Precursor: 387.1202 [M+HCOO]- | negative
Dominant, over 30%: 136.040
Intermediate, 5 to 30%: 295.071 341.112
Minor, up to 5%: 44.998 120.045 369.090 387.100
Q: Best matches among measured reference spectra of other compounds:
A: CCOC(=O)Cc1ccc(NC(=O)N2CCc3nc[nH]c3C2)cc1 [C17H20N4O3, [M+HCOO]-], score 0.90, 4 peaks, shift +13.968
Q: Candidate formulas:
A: C18H18N2O5 (+1.2 ppm), C12H24Cl2N4O3 (-1.6 ppm), C19H14N6O (-2.7 ppm), C21H17F3O (-3.4 ppm), C17H23ClO5 (-4.1 ppm); 33 CHNOPSFCl formulas within 5 ppm
Q: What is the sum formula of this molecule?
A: C18H18N2O5
Q: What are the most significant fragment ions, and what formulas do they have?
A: 295.071 C16H11N2O4-; 136.040 C7H6NO2-; 44.998 CHO2-
Q: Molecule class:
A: Organic acids and derivatives > Carboxylic acids and derivatives > Amino acids, peptides, and analogues
Q: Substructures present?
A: ester, amide, nitro, benzene ring
Q: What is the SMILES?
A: c1ccccc1C(=O)NC(Cc1ccc([N+](=O)[O-])cc1)C(=O)OCC
Q: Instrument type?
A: Orbitrap ID-X
Q: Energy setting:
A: 20% (normalized)
